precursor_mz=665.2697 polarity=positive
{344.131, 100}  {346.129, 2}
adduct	[2M+Na]+
formula	C17H23NO3S
instrument	Bruker timsTOF Pro 2
collision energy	20 eV
ccs	255.5
